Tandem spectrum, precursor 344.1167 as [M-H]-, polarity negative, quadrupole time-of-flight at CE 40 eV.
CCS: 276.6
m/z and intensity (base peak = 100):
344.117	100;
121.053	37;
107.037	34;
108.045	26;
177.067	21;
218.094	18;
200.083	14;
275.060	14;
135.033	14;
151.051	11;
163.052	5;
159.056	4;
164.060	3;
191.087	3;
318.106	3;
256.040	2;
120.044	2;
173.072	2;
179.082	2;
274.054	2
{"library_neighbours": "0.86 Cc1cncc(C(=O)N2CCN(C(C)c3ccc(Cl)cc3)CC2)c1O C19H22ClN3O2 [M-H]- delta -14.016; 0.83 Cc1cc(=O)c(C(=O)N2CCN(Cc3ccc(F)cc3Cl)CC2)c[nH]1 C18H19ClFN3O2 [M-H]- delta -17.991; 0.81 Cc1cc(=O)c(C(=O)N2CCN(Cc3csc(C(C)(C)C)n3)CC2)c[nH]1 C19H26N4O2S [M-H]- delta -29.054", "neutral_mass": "345.1244", "formula": "C18H20ClN3O2", "fragments": "218.094 C11H12N3O2-, 177.067 C9H9N2O2-, 108.045 C6H6NO-", "smiles": "Cc1cc(=O)c(C(=O)N2CCN(Cc3cccc(Cl)c3)CC2)c[nH]1"}
